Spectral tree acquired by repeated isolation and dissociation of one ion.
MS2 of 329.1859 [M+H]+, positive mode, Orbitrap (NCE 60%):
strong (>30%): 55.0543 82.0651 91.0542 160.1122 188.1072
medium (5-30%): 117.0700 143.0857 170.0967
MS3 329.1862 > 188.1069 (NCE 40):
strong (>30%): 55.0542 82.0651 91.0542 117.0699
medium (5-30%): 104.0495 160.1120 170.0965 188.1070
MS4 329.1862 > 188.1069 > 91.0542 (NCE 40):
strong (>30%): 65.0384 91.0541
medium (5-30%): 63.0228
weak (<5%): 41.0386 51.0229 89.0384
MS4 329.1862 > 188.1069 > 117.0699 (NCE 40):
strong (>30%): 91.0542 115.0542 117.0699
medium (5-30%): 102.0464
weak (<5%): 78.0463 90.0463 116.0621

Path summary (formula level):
C19H25N2O3+ -(C7H11NO2)-> C12H14NO+ -(C5H7NO)-> C7H7+
C19H25N2O3+ -(C7H11NO2)-> C12H14NO+ -(C3H5NO)-> C9H9+
Formula	C19H24N2O3
Smiles	O=C(NCC1C2COCC12)C(c1ccccc1)N1CCCCC1=O
